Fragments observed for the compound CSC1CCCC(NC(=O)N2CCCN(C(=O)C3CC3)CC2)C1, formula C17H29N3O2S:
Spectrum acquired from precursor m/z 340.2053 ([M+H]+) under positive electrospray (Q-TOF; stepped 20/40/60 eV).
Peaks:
# abundant
169.134, 101.108
# less abundant
126.092, 127.088, 340.206
# low abundance
69.035, 292.203, 81.071
Ion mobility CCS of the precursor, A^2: 178.1
